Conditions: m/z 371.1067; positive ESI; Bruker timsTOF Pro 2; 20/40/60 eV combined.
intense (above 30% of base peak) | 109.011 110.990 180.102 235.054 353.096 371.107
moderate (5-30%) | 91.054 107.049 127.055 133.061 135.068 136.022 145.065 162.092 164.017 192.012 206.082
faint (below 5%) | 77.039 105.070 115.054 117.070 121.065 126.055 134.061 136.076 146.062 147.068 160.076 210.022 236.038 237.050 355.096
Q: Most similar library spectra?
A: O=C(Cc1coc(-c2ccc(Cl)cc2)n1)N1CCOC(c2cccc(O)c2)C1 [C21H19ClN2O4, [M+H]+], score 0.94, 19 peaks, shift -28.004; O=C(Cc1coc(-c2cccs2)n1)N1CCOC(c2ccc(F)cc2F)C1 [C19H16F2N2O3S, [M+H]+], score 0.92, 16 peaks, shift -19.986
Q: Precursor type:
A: [M+H]+
Q: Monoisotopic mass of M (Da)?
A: 370.0987
Q: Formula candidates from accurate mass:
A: C19H18N2O4S (+1.9 ppm), C14H16ClF5N4 (+2.9 ppm), C15H20FN4O2PS (-9.3 ppm); 138 CHNOPSFCl formulas within 10 ppm
Q: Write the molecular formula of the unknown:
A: C19H18N2O4S
Q: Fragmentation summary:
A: 353.096 C19H17N2O3S+; 180.102 C10H14NO2+; 164.017 C8H6NOS+
Q: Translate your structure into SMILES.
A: O=C(Cc1coc(-c2cccs2)n1)N1CCOC(c2cccc(O)c2)C1
